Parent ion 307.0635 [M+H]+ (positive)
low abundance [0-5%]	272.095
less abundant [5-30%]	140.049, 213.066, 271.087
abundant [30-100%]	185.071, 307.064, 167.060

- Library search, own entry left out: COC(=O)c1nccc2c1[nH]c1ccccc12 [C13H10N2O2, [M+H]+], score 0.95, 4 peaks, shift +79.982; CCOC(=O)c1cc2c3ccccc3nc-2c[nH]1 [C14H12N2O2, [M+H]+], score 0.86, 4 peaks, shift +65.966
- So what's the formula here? C18H11ClN2O
- Which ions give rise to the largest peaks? 272.095 C18H12N2O+, 271.087 C18H11N2O+, 167.060 C11H7N2+
- In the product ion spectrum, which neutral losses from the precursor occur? Cl (a chlorine radical) to 272.095; ClH (hydrogen chloride) to 271.087
- Groups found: ketone, benzene ring, pyridine, indole, aryl chloride
- Annotation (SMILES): c1(C(=O)c2nccc3c2[nH]c2ccccc23)ccccc1Cl
- Which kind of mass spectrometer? Orbitrap ID-X
- Which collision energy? stepped or merged NCE 20/45/60
